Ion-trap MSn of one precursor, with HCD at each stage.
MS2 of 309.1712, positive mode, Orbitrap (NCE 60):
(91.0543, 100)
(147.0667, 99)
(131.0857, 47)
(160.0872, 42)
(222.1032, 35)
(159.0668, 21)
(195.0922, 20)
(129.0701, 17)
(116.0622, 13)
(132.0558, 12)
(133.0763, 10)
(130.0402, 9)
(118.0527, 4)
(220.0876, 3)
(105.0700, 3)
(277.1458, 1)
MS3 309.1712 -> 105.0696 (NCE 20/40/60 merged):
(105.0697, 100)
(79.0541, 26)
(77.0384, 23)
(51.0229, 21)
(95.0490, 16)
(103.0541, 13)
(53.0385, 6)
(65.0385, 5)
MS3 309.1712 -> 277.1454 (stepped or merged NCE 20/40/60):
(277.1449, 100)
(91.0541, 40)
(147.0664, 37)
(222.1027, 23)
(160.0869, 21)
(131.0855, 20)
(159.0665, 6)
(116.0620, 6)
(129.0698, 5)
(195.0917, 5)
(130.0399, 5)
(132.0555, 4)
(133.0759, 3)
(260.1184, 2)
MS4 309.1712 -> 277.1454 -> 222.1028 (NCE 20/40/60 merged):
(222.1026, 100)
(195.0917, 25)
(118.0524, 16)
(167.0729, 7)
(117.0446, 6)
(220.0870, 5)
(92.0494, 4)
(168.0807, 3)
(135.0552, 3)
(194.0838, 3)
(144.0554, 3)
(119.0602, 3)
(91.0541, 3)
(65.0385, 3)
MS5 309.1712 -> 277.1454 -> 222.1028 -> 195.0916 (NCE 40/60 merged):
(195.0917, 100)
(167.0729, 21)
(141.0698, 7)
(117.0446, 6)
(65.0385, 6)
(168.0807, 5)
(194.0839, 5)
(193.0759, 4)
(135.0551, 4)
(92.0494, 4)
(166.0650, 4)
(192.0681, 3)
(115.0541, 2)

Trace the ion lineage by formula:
C18H21N4O+ -(C10H12N4O)-> C8H9+
C18H21N4O+ -(CH4O)-> C17H17N4+ -(C3H5N)-> C14H12N3+ -(CHN)-> C13H11N2+
1. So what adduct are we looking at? [M+H]+
2. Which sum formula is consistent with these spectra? C18H20N4O
3. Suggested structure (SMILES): CCC(CNc1ncnc2cnccc12)(OC)c1ccccc1
